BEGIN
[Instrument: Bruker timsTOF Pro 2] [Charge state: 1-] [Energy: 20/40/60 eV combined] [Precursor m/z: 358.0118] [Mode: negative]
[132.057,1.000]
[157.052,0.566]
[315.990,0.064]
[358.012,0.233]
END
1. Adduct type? [M-H]-
2. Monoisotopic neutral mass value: 359.0182
3. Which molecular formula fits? C15H11BrFN5
4. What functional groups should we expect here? guanidine, benzene ring, imidazole, aryl fluoride, aryl bromide
5. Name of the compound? 13-(3-bromo-4-fluorophenyl)-1,8,10,12-tetraazatricyclo[7.4.0.0,2,7]trideca-2,4,6,8,10-pentaen-11-amine
6. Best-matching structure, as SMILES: N1C(N)=Nc2nc3ccccc3n2C1c1ccc(F)c(Br)c1
